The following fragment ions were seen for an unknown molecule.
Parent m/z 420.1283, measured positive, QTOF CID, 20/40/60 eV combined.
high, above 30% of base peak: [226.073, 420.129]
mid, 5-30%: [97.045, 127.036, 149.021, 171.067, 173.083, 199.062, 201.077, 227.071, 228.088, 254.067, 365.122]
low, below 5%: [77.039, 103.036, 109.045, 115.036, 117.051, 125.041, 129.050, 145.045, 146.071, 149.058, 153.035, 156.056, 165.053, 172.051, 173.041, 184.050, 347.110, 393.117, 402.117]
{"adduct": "[M+H]+", "formula": "C19H16F3N5O3", "smiles": "O=C(Nc1ccc(-n2ncc3c(=O)[nH]cnc32)cc1)C1C2CCC(O2)C1C(F)(F)F"}
